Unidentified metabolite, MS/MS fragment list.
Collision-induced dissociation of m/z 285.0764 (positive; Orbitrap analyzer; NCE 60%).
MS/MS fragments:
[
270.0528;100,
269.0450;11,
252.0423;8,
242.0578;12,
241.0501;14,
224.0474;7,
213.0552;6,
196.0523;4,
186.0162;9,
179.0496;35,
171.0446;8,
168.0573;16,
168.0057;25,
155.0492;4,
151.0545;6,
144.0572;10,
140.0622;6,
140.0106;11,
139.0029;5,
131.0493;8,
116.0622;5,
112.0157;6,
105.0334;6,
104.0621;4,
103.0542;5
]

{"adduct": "[M+H]+", "neutral_mass": "284.0685", "precursor_ion": "C16H13O5+", "fragments": "270.0528 C15H10O5+, 269.0450 C15H9O5+, 252.0423 C15H8O4+, 242.0578 C14H10O4+, 241.0501 C14H9O4+", "neutral_losses": "CH3 (a methyl radical) to 270.0528", "formula": "C16H12O5", "rdbe": "11", "class": "Flavonoids / O-methylated flavonoids", "np_class": "Shikimates and Phenylpropanoids / Flavonoids / Flavones", "groups": "phenol; methoxy; benzene ring", "smiles": "COc1c(O)cc(O)c2c(=O)cc(-c3ccccc3)oc12", "name": "Wogonin", "main_genus": "Scutellaria"}
